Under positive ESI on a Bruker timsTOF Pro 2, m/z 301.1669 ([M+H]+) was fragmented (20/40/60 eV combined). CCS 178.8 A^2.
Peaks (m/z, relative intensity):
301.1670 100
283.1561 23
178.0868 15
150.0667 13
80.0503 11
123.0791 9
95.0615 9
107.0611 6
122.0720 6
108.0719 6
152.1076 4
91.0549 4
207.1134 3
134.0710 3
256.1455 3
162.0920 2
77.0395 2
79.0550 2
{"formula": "C16H20N4O2", "smiles": "Cc1cc(CNC(=O)c2noc3c2CC(C)(C)CC3)ncn1"}
